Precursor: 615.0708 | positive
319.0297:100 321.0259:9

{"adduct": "[2M+Na]+", "formula": "C11H12N4O2S2", "rdbe": "8", "instrument": "Bruker timsTOF Pro 2", "collision_energy": "20/40/60 eV combined", "ccs": "236.6"}
